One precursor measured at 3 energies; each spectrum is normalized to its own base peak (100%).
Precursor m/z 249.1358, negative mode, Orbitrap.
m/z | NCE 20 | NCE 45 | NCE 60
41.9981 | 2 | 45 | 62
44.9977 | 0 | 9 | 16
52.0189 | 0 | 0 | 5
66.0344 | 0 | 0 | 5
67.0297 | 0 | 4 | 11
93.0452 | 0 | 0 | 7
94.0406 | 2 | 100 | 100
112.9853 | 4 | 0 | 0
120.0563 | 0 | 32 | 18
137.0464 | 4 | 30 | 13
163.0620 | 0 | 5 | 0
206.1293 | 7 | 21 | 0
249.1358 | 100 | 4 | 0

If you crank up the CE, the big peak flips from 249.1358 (C12H17N4O2-) to 94.0406 (C4H4N3-).
Q: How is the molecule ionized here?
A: [M-H]-
Q: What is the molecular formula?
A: C12H18N4O2
Q: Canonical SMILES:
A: C(N)(=O)c1ccc(NC(C)C2CCOCC2)nn1
